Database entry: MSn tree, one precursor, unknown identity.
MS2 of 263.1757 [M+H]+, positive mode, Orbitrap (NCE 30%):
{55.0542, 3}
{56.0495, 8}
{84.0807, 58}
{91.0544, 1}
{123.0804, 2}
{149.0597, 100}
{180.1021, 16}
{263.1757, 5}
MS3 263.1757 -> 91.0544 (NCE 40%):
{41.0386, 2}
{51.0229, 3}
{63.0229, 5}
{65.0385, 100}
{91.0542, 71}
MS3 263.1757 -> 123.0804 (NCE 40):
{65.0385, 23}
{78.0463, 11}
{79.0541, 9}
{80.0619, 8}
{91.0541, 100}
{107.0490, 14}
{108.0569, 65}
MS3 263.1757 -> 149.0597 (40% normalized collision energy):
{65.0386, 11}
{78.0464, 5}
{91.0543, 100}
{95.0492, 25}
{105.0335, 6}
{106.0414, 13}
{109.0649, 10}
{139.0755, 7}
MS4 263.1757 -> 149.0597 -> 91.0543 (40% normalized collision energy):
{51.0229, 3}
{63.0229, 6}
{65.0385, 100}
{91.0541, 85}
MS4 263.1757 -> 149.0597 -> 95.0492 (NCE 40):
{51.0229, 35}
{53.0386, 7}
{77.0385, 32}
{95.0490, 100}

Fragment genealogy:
C15H23N2O2+ -(C8H16N2O2)-> C7H7+
C15H23N2O2+ -(C7H12N2O)-> C8H11O+
C15H23N2O2+ -(C6H14N2)-> C9H9O2+ -(C2H2O2)-> C7H7+
C15H23N2O2+ -(C6H14N2)-> C9H9O2+ -(C3H2O)-> C6H7O+
Formula: C15H22N2O2
Smiles: COc1cc(C(=O)N(C)C2CCNCC2)ccc1C
